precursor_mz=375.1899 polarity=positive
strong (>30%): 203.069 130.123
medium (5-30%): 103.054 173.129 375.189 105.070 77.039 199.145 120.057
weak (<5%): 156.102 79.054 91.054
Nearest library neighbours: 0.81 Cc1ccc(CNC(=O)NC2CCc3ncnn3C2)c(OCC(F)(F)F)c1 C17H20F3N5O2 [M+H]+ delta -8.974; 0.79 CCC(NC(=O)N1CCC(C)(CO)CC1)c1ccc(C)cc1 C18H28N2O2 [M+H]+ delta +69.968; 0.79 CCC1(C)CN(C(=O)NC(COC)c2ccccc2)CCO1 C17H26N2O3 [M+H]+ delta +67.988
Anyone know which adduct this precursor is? [M+H]+
Formula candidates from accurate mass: C18H25F3N2O3 (+2.4 ppm), C24H26N2S (+2.5 ppm), C13H28F2N4O4S (+7.2 ppm), C21H22N6O (-7.7 ppm), C14H21F3N8O (+9.6 ppm); 74 CHNOPSFCl formulas within 10 ppm
Empirical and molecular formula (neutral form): C18H25F3N2O3
Determine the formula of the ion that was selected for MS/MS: C18H26F3N2O3+
Suggested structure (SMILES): CCC1(C)CN(C(=O)NC(C)c2ccc(OCC(F)(F)F)cc2)CCO1
Instrument: Bruker timsTOF Pro 2
Energy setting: 20/40/60 eV combined
Collision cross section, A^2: 191.4
